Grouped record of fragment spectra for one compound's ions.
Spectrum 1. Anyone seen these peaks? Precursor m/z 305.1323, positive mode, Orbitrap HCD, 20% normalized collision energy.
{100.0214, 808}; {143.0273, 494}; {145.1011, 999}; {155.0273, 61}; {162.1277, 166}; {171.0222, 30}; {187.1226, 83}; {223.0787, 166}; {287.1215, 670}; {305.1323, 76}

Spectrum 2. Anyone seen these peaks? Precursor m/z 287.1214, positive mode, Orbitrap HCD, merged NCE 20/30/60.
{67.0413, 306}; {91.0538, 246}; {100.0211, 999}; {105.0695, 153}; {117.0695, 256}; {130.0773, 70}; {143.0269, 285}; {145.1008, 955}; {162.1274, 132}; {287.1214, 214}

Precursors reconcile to 304.1250 from 305.1323 as [M+H]+, 304.1247 from 287.1214 as [M+H-H2O]+.
Formula	C16H20N2O2S
Fragments	from the [M+H]+ precursor, 287.1215 C16H19N2OS+; 162.1277 C11H16N+; 145.1011 C11H13+; 143.0273 C5H7N2OS+; 100.0214 C4H6NS+
Smiles	CC(O)(CCc1ccccc1)CNC(=O)Nc1cccs1
